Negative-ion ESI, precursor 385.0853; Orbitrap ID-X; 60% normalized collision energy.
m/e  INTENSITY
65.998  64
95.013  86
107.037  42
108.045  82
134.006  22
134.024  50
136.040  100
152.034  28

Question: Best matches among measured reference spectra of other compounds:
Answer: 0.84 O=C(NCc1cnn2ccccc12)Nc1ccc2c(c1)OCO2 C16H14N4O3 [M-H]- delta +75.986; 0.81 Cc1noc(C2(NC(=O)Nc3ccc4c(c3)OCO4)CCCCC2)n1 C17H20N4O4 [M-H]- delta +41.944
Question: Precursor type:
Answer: [M-H]-
Question: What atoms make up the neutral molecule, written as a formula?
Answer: C19H18N2O5S
Question: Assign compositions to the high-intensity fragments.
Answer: 136.040 C7H6NO2-, 108.045 C6H6NO-, 65.998 C3NO-
Question: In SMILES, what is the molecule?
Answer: CSc1ccccc1C(=O)NCC1CN(c2ccc3c(c2)OCO3)C(=O)O1
